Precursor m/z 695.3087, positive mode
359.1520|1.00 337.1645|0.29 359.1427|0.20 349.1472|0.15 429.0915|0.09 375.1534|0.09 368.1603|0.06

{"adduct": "[2M+Na]+", "formula": "C19H20N4O2", "precursor_ion": "C38H40N8NaO4+", "instrument": "Bruker timsTOF Pro 2", "collision_energy": "20 eV", "ccs": "248.2"}
